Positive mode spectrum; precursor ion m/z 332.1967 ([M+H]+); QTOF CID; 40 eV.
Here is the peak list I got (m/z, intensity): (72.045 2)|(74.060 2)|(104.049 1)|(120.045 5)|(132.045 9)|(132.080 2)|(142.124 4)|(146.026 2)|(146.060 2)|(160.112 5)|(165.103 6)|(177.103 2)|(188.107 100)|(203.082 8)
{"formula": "C18H25N3O3", "smiles": "COC1CC(C(N)=O)N(C(=O)c2ccc(N3CCCCC3)cc2)C1"}
